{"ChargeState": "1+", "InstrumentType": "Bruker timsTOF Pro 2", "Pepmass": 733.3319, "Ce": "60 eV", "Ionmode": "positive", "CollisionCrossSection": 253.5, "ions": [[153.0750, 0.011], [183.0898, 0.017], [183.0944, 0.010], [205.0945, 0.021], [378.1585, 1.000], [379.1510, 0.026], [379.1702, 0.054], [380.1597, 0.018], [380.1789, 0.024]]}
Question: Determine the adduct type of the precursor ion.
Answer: [2M+Na]+
Question: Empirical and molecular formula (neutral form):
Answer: C20H22FN3O2
Question: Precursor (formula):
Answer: C40H44F2N6NaO4+
Question: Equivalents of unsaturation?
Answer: 11
Question: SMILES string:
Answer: c1ccc2c(CCNC(=O)NC(C)c3ccc(OC)c(F)c3)c[nH]c2c1
